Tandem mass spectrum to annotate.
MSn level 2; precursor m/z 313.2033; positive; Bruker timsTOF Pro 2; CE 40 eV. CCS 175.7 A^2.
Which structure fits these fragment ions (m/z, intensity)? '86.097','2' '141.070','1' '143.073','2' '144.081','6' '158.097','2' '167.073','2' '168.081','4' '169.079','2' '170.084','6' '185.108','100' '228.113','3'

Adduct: [M+H]+
Neutral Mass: 312.1950
Precursor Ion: C18H25N4O+
Fragments: 185.108 C12H13N2+, 170.084 C11H10N2+, 168.081 C12H10N+
Formula: C18H24N4O
Rdbe: 9
Groups: urea; benzene ring; pyrazole
Smiles: Cc1cc(C)n(-c2ccccc2CNC(=O)N(C)C2CCC2)n1
